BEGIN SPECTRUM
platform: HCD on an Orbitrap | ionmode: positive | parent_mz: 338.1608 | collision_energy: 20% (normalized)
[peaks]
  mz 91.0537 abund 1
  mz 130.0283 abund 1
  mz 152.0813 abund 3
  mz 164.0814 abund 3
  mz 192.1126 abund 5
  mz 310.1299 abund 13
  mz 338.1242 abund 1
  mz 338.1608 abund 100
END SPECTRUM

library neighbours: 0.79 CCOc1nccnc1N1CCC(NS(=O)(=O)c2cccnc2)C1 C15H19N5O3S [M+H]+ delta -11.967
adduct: [M+H]+
neutral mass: 337.1539
formula: C18H19N5O2
precursor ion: C18H20N5O2+
rdbe: 12
smiles: c1(N2CCC(NC(=O)c3ccc(C#N)cc3)C2)nccnc1OCC
name: 4-CYANO-N-[1-(3-ETHOXYPYRAZIN-2-YL)PYRROLIDIN-3-YL]BENZAMIDE
